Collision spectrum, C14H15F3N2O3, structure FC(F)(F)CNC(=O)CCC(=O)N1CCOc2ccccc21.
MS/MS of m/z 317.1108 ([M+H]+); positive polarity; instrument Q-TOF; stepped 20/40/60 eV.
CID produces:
large (>30%):
136.076 [C8H10NO+], 162.038, 182.043 [C6H7F3NO2+], 218.082 [C12H12NO3+]
medium (5-30%):
106.011 [C3H2F2NO+], 106.066 [C7H8N+], 126.017 [C3H3F3NO+], 134.042 [C5H6F2NO+], 134.061 [C8H8NO+], 148.076 [C9H10NO+], 154.048 [C5H7F3NO+], 190.087
small (<5%):
120.045 [C7H6NO+], 172.077
Collision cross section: 168.1
